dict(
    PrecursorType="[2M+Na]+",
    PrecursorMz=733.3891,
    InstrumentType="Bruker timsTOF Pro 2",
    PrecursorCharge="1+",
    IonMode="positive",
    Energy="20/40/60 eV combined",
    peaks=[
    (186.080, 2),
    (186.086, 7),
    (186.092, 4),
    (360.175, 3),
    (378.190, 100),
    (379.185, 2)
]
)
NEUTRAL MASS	355.2008
FORMULA	C19H25N5O2
FRAGMENTS	378.190 C19H25N5NaO2+, 186.092 C12H12NO+
RDBE	10
GROUPS	alcohol, urea, benzene ring, pyrimidine
SMILES	Cc1cc(CNC(=O)N2CCc3ccccc3C2CO)nc(N(C)C)n1
